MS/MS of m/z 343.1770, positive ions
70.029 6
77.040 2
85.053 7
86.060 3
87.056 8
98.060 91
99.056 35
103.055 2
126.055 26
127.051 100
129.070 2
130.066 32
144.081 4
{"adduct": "[M+H]+", "candidate_formulas": "C11H28ClN6O2P (-0.8 ppm), C18H22N4O3 (+1.6 ppm), C12H23N8O2P (+4.6 ppm), C12H24F2N4O5 (-5.1 ppm), C13H28F2N4S2 (-7.7 ppm); 49 CHNOPSFCl formulas within 10 ppm", "formula": "C18H22N4O3", "fragments": "144.081 C10H10N+, 130.066 C9H8N+, 127.051 C5H7N2O2+, 126.055 C6H8NO2+, 99.056 C4H7N2O+, 98.060 C5H8NO+, 87.056 C3H7N2O+, 70.029 C3H4NO+", "rdbe": "10", "groups": "amide, imide, tertiary amine, urea, benzene ring, indole, morpholine", "smiles": "O=C(CN1CCOCC1Cc1c[nH]c2ccccc12)N1CCNC1=O", "name": "1-(2-{3-[(1H-indol-3-yl)methyl]morpholin-4-yl}acetyl)imidazolidin-2-one", "instrument": "Bruker timsTOF Pro 2", "collision_energy": "60 eV", "ccs": "172.2"}
